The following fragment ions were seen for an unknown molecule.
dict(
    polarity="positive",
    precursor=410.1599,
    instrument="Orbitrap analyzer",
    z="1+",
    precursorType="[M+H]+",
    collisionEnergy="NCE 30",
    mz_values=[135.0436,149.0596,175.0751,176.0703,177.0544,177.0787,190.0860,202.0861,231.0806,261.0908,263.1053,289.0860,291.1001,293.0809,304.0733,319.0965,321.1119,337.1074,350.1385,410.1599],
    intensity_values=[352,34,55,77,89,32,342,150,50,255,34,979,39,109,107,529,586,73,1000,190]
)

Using [M+H]+, the arithmetic 410.1599 - 1.0073 gives 409.1526 Da for M.
Accurate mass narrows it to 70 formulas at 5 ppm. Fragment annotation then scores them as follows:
C14H25FN5O6P -0.1 ppm, 99%
C23H23NO6 +0.2 ppm, 99%
C17H24N5O5P +2.7 ppm, 99%
Tied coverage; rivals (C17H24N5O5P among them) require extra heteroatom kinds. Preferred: C23H23NO6, +0.2 ppm, RDBE 13.
Proposed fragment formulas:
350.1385 C21H20NO4+, loss of acetic acid (C2H4O2)
321.1119 C20H17O4+, loss of C3H7NO2
319.0965 C20H15O4+, loss of C3H9NO2
289.0860 C19H13O3+, loss of C4H11NO3
261.0908 C18H13O2+, loss of C5H11NO4
190.0860 C11H12NO2+, loss of C12H12O4
135.0436 C8H7O2+, loss of C15H17NO4; methylenedioxybenzyl or methoxybenzoyl
Portions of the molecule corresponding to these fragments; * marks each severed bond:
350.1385 *C1Cc2cc3c(cc2C2N(C)Cc4c(ccc5c4OCO5)C12C)OCO3
Assigned: Acetylcorynoline / C23H23NO6 / CC(=O)OC1Cc2cc3c(cc2C2N(C)Cc4c(ccc5c4OCO5)C12C)OCO3
NP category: Alkaloids / Tyrosine alkaloids / Isoquinoline alkaloids
